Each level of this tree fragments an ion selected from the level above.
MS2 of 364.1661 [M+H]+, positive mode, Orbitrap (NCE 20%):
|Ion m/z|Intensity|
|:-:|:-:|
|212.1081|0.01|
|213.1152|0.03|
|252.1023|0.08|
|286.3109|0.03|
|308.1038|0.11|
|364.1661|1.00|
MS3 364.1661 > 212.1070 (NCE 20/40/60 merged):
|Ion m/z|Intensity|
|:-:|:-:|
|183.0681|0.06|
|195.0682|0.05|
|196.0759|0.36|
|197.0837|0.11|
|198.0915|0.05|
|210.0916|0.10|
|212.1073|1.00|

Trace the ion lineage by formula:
C21H22N3O3+ -(C7H8N2O2)-> C14H14NO+
What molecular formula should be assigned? C21H21N3O3
Which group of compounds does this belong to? Organoheterocyclic compounds > Piperazinoazepines
Give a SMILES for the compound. CC1(C)C=CN2C(=O)C3=CCCN3C(=O)C2CC12Nc1ccccc1C2=O
Name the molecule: Austamide
